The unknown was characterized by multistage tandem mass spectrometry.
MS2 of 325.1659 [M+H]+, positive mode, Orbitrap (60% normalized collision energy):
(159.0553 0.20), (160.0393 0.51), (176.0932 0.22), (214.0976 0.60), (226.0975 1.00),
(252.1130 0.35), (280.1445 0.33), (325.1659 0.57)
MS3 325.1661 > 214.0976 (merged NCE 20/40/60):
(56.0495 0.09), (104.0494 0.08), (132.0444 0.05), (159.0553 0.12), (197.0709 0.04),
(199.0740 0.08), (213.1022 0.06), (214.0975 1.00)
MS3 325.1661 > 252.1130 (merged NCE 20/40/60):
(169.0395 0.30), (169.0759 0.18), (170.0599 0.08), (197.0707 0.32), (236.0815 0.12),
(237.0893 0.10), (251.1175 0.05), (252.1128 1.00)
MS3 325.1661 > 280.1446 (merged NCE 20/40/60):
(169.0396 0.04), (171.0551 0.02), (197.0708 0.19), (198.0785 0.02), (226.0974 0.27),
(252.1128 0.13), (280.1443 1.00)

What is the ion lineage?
C18H21N4O2+ -(C6H9NO)-> C12H12N3O+
C18H21N4O2+ -(C3H7NO)-> C15H14N3O+
C18H21N4O2+ -(CH3NO)-> C17H18N3O+
formula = C18H20N4O2
smiles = CCc1nc(N2CCC(C(N)=O)CC2)c2oc3ccccc3c2n1
